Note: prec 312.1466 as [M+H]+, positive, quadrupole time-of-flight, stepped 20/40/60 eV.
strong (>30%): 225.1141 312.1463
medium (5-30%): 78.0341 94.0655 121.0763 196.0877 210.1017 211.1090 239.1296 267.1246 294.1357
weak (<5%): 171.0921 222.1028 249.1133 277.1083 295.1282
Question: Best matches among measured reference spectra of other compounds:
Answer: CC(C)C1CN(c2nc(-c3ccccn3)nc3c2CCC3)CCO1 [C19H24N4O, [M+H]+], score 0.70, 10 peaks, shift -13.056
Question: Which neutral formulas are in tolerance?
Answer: C11H20F3N5S (+0.6 ppm), C13H26FNO2S2 (+1.4 ppm), C15H22ClN3O2 (-2.3 ppm), C16H17N5O2 (+3.5 ppm); 28 CHNOPSFCl formulas within 10 ppm
Question: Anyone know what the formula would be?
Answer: C16H17N5O2
Question: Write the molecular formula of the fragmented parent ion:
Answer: C16H18N5O2+
Question: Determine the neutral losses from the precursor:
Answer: CH3NO (formamide (or NH3 + CO)) to 267.1246
Question: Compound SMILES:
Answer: NC(=O)C1(O)CN(c2nc(-c3ccccn3)nc3c2CCC3)C1
Question: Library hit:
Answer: 3-hydroxy-1-[2-(pyridin-2-yl)-5H,6H,7H-cyclopenta[d]pyrimidin-4-yl]azetidine-3-carboxamide
